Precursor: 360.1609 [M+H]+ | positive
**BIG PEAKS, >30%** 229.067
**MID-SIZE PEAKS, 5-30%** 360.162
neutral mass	359.1533
candidate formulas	C20H22FNO4 (+0.9 ppm), C17H27Cl2N3O (+1.4 ppm), C12H21N7O6 (-4.8 ppm), C18H19F2N5O (-6.0 ppm), C16H18FN7O2 (+8.4 ppm); 63 CHNOPSFCl formulas within 10 ppm
formula	C20H22FNO4
fragments	229.067 C14H10FO2+
rdbe	10
smiles	COCC1CN(C(=O)c2ccc(-c3ccc(OC)cc3)cc2F)CCO1
instrument	Bruker timsTOF Pro 2
collision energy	20 eV
ccs	188.0
